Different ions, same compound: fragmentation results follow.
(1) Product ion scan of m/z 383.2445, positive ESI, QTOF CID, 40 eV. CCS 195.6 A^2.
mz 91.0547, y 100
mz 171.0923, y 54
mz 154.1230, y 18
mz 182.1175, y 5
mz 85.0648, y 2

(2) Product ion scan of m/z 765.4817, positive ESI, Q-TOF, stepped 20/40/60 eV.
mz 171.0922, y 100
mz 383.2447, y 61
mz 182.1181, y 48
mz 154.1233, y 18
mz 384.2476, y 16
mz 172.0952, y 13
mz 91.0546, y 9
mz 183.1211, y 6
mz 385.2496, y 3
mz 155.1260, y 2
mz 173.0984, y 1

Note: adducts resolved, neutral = 382.2372 from 383.2445 as [M+H]+; 382.2372 from 765.4817 as [2M+H]+.
Q: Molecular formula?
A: C22H30N4O2
Q: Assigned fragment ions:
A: from the [2M+H]+ precursor, 383.2447 C22H31N4O2+, 182.1181 C10H16NO2+, 171.0922 C11H11N2+, 154.1233 C9H16NO+, 91.0546 C7H7+
Q: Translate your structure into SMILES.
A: CN(Cc1cnn(Cc2ccccc2)c1)C(=O)C1CCCN1C(=O)C(C)(C)C
Q: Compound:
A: N-[(1-benzyl-1H-pyrazol-4-yl)methyl]-1-(2,2-dimethylpropanoyl)-N-methylpyrrolidine-2-carboxamide
